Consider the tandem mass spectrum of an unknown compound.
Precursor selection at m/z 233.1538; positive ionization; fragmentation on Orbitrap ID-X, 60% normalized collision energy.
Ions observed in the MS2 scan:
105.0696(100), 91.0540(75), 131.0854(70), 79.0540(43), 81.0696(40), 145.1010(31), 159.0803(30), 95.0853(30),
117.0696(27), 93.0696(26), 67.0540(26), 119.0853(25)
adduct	[M+H]+
neutral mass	232.1463
precursor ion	C15H21O2+
fragments	159.0803 C11H11O+; 145.1010 C11H13+; 131.0854 C10H11+; 105.0696 C8H9+; 95.0853 C7H11+; 91.0540 C7H7+; 81.0696 C6H9+; 79.0540 C6H7+
neutral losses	C4H8O2 (C4H8O2) to 145.1010
formula	C15H20O2
rdbe	6
class	Lipids and lipid-like molecules > Prenol lipids > Terpene lactones
np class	Terpenoids; Sesquiterpenoids
groups	lactone
name	Atractylenolide II
smiles	CC1=C2CC3C(=C)CCCC3(C)CC2OC1=O
